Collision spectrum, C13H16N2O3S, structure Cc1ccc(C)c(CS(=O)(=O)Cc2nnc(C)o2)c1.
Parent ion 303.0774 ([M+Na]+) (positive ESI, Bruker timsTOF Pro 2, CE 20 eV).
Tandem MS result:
119.0859 100 C9H11+
120.0299 30 C4H5N2NaO+
121.0374 8 C4H6N2NaO+
199.0935 3
199.0985 5
239.1171 4
303.0786 44 C13H16N2NaO3S+
CCS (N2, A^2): 169.5
